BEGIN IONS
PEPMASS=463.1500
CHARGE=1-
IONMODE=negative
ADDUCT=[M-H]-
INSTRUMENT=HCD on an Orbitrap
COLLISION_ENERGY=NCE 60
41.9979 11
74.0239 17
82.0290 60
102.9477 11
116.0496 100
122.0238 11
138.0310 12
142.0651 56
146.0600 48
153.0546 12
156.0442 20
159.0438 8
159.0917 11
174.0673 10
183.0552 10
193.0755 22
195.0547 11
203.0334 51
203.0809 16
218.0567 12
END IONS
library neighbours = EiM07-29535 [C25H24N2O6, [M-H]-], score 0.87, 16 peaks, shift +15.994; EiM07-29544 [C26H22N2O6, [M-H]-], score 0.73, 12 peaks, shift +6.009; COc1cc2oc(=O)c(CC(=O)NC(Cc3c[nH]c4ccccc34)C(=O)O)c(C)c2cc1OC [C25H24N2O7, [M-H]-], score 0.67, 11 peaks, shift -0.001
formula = C25H24N2O7
groups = carboxylic acid, amide, methoxy, benzene ring, indole
name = EiM07-20344
smiles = COc1cc(OC)c2c(C)c(CC(=O)NC(Cc3c[nH]c4ccccc34)C(=O)O)c(=O)oc2c1
